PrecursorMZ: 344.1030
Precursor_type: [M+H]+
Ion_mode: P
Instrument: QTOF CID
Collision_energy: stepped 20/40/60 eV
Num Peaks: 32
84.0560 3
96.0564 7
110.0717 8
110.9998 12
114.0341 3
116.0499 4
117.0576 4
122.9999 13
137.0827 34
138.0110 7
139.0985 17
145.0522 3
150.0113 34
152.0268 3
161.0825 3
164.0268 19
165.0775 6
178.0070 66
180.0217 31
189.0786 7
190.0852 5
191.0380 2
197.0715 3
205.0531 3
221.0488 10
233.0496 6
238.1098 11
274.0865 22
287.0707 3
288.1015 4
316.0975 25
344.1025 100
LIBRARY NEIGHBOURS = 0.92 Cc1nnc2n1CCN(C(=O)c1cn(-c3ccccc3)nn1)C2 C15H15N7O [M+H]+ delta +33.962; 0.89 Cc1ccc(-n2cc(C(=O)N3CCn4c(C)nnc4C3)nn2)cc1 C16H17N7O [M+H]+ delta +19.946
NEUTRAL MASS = 343.0948
FORMULA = C15H14ClN7O
RDBE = 12
SMILES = Cc1nnc2n1CCN(C(=O)c1cn(-c3ccccc3Cl)nn1)C2
